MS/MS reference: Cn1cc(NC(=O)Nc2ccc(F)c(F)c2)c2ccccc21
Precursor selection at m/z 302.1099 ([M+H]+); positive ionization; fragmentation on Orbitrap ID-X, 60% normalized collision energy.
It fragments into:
m/z | Height | label
--- | --- | ---
79.0543 | 13.9 | 
106.0654 | 45.7 | 
110.0404 | 16.2 | C6H5FN+
120.0812 | 26.1 | 
130.0468 | 52.7 | C6H6F2N+
131.0734 | 10.3 | C9H9N+
132.0686 | 84.2 | C8H8N2+
145.0766 | 81.8 | 
147.0922 | 100.0 | C9H11N2+
158.0481 | 10.3 | C9H6N2O+
173.0718 | 11.9 | C10H9N2O+
